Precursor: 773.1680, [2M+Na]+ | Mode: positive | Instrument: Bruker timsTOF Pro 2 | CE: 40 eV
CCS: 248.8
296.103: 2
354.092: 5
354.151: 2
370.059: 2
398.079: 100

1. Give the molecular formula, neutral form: C17H17N3O5S
2. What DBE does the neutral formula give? 11
3. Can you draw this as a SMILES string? C1(C(=O)NCc2nc(C(=O)O)cs2)CC(=O)N(c2ccccc2OC)C1
